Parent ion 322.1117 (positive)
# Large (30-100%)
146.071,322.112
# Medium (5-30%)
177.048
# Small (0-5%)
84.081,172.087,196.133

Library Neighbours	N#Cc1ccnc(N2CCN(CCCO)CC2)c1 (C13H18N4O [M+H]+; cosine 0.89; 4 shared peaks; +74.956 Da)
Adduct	[M+H]+
Neutral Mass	321.1048
Formula	C17H15N5S
Fragments	177.048 C9H9N2S+, 146.071 C8H8N3+
Rdbe	13
Smiles	N#Cc1cccc(N2CCN(c3nsc4ccccc34)CC2)n1
Instrument	Orbitrap ID-X
Collision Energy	20% (normalized)
